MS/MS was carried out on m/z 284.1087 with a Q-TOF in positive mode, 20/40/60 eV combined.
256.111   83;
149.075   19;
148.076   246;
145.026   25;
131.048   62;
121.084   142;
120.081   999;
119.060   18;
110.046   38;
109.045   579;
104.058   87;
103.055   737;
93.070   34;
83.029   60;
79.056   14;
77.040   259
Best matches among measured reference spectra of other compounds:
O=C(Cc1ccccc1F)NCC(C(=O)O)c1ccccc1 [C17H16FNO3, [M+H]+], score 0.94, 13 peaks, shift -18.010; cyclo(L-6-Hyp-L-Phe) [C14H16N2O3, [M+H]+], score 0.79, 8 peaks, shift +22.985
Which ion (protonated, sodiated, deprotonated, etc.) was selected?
[M+H-H2O]+
Neutral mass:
301.1114
Formulas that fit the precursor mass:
C17H16FNO3 (+1.9 ppm), C7H14F3N7O3 (+3.2 ppm), C20H15NO2 (+5.7 ppm); 39 CHNOPSFCl formulas within 10 ppm
Formula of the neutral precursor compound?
C17H16FNO3
Structure, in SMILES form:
O=C(Cc1ccc(F)cc1)NCC(C(=O)O)c1ccccc1
